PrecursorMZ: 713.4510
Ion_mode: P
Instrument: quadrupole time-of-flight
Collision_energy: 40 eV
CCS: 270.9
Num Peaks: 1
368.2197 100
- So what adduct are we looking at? [2M+Na]+
- What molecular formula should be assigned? C21H31NO3
- Precursor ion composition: C42H62N2NaO6+
- Index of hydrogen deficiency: 7
